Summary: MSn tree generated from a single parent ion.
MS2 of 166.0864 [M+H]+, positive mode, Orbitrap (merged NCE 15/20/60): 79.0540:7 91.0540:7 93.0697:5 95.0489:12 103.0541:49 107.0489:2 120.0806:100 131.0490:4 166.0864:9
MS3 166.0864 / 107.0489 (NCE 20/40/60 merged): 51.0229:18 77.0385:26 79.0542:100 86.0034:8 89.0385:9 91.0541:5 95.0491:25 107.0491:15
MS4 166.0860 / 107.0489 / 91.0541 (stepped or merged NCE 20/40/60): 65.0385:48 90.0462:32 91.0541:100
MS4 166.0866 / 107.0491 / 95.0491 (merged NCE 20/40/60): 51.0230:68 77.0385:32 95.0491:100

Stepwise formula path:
C9H12NO2+, minus C2H5NO gives C7H7O+, minus O gives C7H7+
C9H12NO2+, minus C2H5NO gives C7H7O+, minus C gives C6H7O+
- Elemental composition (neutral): C9H11NO2
- Give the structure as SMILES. NC(Cc1ccccc1)C(=O)O
- Compound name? phenylalanine
- Which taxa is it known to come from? Caenorhabditis elegans, Escherichia coli and others
